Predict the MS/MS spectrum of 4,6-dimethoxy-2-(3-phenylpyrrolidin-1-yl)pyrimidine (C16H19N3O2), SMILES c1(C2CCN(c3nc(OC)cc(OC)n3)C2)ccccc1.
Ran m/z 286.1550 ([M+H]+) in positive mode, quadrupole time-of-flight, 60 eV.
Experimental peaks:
peak_mz:
91.0549 139.0508 69.0455 166.0616 115.0547 168.0775 83.0248 116.0622 93.0089 128.0578 125.0350 82.0296 129.0703 103.0549 131.0859 80.0139 180.0770 152.0454 100.0398 77.0392
Abundance:
100 70 38 30 27 27 26 26 23 21 17 17 16 11 10 8 8 7 7 7
annotation:
[C7H7+] [C6H7N2O2+] - [C7H8N3O2+] [C9H7+] [C7H10N3O2+] - [C9H8+] [C4HN2O+] - [C5H5N2O2+] - [C10H9+] [C8H7+] [C10H11+] - [C8H10N3O2+] [C6H6N3O2+] - [C6H5+]
